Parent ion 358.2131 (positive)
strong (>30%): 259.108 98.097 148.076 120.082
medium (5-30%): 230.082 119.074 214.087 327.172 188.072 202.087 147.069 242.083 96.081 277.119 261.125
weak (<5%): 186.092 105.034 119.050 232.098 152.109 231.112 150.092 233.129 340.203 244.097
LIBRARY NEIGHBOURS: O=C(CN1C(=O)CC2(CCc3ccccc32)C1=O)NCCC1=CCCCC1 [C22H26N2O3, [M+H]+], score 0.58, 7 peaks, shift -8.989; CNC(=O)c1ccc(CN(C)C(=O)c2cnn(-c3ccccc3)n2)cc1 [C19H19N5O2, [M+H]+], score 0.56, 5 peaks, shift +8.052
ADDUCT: [M+H]+
FORMULA: C20H27N3O3
FRAGMENTS: 259.108 C14H15N2O3+, 230.082 C13H12NO3+, 148.076 C9H10NO+, 120.082 C8H10N+, 98.097 C6H12N+
NAME: 1-cyclopentyl-N-methyl-N-{[4-(methylcarbamoyl)phenyl]methyl}-5-oxopyrrolidine-3-carboxamide
SMILES: O=C(C1CC(=O)N(C2CCCC2)C1)N(C)Cc1ccc(C(=O)NC)cc1
INSTRUMENT: Bruker timsTOF Pro 2
COLLISION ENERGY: 40 eV
CCS: 181.5
